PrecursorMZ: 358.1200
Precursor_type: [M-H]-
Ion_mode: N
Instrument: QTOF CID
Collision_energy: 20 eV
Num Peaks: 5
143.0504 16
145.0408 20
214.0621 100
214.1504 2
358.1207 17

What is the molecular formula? C21H17N3O3
Give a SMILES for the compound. O=C(NCCOc1ccc2ccccc2c1)c1n[nH]c(=O)c2ccccc12
